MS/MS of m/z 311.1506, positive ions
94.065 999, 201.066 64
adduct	[M+H]+
candidate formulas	C17H18N4O2 (+1.1 ppm), C13H23FO7 (+1.7 ppm), C14H19FN4O3 (-2.6 ppm); 16 CHNOPSFCl formulas within 5 ppm
formula	C17H18N4O2
precursor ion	C17H19N4O2+
groups	amide; benzene ring; pyrimidine
smiles	Cn1cccc1CNC(=O)CCc1nc(=O)c2ccccc2[nH]1
instrument	Orbitrap ID-X
collision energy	NCE 20%
